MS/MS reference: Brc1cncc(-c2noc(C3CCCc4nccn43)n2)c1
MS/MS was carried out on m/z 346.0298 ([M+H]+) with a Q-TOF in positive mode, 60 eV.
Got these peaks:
81.0448	129	C4H5N2+
106.0529	210	C6H6N2+
118.0403	85	C6H4N3+
119.0483	395
119.0611	109	C7H7N2+
121.0766	999	C7H9N2+
197.9667	174	C6H5BrN3+
CCS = 177.5
